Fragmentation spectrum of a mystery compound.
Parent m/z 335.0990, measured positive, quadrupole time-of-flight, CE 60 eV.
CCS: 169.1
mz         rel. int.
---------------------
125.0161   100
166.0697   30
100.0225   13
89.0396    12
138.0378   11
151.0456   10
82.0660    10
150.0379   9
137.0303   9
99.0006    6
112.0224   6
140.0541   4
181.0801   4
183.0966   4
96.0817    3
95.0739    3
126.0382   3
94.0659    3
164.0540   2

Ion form [M+H]+; neutral M computed as 335.0990 - 1.0073 = 334.0917.
The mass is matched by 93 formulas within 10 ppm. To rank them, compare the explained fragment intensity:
C14H20ClFN2O2S -0.2 ppm, 100%
C12H16F2N4O3S +1.8 ppm, 100%
C17H19ClN2OS +3.2 ppm, 100%
C16H19N2O2PS +3.7 ppm, 100%
On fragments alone C17H19ClN2OS and C12H16F2N4O3S are a draw. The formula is C17H19ClN2OS (+3.2 ppm, RDBE 9).
Taking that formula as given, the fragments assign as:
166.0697 C9H12NS+, loss of C8H8ClNO
151.0456 C8H9NS+, loss of C9H11ClNO
138.0378 C7H8NS+, loss of C10H12ClNO
100.0225 C4H6NS+, loss of C13H14ClNO
89.0396 C7H5+, loss of C10H15ClN2OS
Annotation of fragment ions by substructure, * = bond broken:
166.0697 *CCC(CC*)c1ncc(C)s1
100.0225 *c1ncc(C)s1
89.0396 *Cc1ccccc1*
Identity: 2-(2-chlorophenyl)-1-[4-(5-methyl-1,3-thiazol-2-yl)piperidin-1-yl]ethan-1-one, C17H19ClN2OS, structure Cc1cnc(C2CCN(C(=O)Cc3ccccc3Cl)CC2)s1.
